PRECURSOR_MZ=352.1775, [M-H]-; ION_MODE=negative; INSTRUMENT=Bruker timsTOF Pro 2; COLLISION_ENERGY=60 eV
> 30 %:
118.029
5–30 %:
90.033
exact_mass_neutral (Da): 353.1852. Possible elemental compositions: C19H31NOS2 (+0.2 ppm), C19H23N5O2 (-1.1 ppm), C15H31NO6S (-6.9 ppm), C13H25F2N5O4 (-7.6 ppm), C16H26F3NO4 (+9.6 ppm); 32 CHNOPSFCl formulas within 10 ppm. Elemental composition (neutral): C19H23N5O2. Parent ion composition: C19H22N5O2-. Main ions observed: 118.029 C7H4NO-. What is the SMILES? COC1CC(c2nc(C3CC3)n[nH]2)N(CCOc2ccccc2C#N)C1. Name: 2-{2-[(2S,4R)-2-(3-cyclopropyl-1H-1,2,4-triazol-5-yl)-4-methoxypyrrolidin-1-yl]ethoxy}benzonitrile.
